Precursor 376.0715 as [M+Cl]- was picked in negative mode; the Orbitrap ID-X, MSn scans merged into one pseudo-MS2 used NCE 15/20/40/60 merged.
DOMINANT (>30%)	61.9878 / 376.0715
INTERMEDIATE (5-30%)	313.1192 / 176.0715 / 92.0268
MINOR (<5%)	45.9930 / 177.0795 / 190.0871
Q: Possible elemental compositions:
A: C12H18F3N3O3S (0.0 ppm), C17H15N3O5 (+2.7 ppm), C9H20ClN7O3S (-4.7 ppm); 34 CHNOPSFCl formulas within 5 ppm
Q: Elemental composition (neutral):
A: C12H18F3N3O3S
Q: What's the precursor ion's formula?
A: C12H18ClF3N3O3S-
Q: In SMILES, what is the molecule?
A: Cc1c(S(=O)(=O)N2CCCC(O)(C(F)(F)F)CC2)cnn1C
